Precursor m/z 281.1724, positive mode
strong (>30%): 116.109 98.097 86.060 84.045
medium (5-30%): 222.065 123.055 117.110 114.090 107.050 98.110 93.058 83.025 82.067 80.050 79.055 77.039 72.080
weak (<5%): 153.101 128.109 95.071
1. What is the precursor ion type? [M+H]+
2. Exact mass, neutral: 280.1648
3. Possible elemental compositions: C12H20N6O2 (+1.2 ppm), C12H28N2OS2 (+2.9 ppm), C17H25FS (-3.5 ppm); 16 CHNOPSFCl formulas within 10 ppm
4. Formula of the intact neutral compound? C12H20N6O2
5. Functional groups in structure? urea
6. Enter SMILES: CC1CN(C(=O)NCc2nnnn2C2CC2)CCCO1
7. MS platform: Bruker timsTOF Pro 2
8. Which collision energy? 60 eV
9. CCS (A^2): 163.5
